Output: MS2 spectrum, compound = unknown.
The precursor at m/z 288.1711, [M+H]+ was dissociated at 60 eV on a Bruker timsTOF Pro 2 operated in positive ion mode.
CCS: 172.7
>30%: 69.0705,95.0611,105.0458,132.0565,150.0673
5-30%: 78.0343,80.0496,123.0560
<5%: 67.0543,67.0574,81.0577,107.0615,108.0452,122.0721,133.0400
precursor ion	C16H22N3O2+
formula	C16H21N3O2
smiles	Cc1ccc(-c2noc(C3CCC(C)(C)CC3)n2)c(=O)[nH]1
